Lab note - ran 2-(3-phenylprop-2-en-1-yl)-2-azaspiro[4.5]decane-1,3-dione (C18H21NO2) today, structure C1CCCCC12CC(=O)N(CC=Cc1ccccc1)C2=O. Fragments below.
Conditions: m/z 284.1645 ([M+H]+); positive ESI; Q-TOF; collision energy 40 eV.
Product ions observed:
+++ [> 30 %] at m/z 115.055 [C9H7+] 117.071 [C9H9+].
++ [5–30 %] at m/z 91.055 [C7H7+].
+ [≤ 5 %] at m/z 95.086 [C7H11+].
